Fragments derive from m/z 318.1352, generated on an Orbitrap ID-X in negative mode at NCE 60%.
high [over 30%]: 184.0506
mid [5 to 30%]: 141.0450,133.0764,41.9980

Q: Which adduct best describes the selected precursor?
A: [M-H]-
Q: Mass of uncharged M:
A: 319.1433
Q: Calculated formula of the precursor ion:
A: C18H16N5O-
Q: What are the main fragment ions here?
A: 184.0506 C10H6N3O-; 141.0450 C9H5N2-; 133.0764 C8H9N2-; 41.9980 CNO-
Q: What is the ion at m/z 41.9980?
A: CNO-
Q: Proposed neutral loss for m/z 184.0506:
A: C8H10N2
Q: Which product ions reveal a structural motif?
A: 41.9980 = cyanate
Q: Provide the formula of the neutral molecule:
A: C18H17N5O
Q: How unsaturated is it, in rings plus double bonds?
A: 13
Q: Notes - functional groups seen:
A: amide; benzene ring; pyrazole; pyrimidine
Q: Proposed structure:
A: O=C(Nc1cccc(-c2ccn[nH]2)c1)c1ncnc2c1CCCC2
